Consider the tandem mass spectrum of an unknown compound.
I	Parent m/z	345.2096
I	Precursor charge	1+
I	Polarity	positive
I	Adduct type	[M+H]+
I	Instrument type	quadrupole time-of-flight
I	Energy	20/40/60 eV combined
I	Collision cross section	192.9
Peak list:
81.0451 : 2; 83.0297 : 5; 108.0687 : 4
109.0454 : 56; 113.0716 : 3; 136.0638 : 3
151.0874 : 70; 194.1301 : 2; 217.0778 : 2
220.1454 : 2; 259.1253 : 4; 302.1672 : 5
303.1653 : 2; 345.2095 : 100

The [M+H]+ assignment implies a neutral mass of 345.2096 - 1.0073 = 344.2023 Da.
Searched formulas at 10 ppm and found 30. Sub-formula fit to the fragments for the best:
C16H26F2N4O2 -0.2 ppm, 92%
C17H30FN2O2P -1.7 ppm, 90%
C19H25FN4O +3.1 ppm, 99%
C16H29FN4OS -6.6 ppm, 92%
Fragment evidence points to C19H25FN4O; deviation +3.1 ppm, 9 rings plus double bonds.
The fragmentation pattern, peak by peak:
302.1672 C17H21FN3O+, loss of C2H5N
151.0874 C8H11N2O+, loss of C11H15FN2
113.0716 C5H9N2O+, loss of C14H17FN2
109.0454 C7H6F+, loss of C12H20N4O; fluorobenzyl
108.0687 C6H8N2+, loss of C13H18FN2O
Annotated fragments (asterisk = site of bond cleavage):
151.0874 *C(=O)c1cc(C(C)C)nn1C
113.0716 *C(=O)N1CCN(*)CC1
109.0454 *Cc1ccccc1F
Note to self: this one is CC(C)c1cc(C(=O)N2CCN(Cc3ccccc3F)CC2)n(C)n1, C19H25FN4O.
